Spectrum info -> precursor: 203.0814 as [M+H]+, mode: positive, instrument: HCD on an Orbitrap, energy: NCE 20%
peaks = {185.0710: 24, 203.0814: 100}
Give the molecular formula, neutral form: C11H10N2O2. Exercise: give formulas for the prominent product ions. 185.0710 C11H9N2O+. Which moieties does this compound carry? carboxylic acid; benzene ring; pyrazole. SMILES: Cn1nc(C(=O)O)cc1-c1ccccc1.
